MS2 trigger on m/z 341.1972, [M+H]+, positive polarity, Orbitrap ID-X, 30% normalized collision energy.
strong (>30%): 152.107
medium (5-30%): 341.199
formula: C19H24N4O2
smiles: CNC(=O)c1cc2cc(NC(=O)C3CCN(C4CC4)CC3)ccc2[nH]1
